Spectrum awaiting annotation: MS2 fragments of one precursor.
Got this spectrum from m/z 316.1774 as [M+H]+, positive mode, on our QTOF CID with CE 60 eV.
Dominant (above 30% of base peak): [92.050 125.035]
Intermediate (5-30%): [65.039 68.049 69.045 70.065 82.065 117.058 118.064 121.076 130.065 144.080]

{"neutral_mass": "315.1695", "precursor_ion": "C16H22N5O2+", "fragments": "125.035 C5H5N2O2+; 121.076 C7H9N2+; 92.050 C6H6N+", "formula": "C16H21N5O2", "rdbe": "9", "groups": "amide; tertiary amine; pyridine; piperidine; imidazole", "smiles": "Cn1cc(C(=O)NC2CCN(Cc3ccccn3)CC2)[nH]c1=O"}
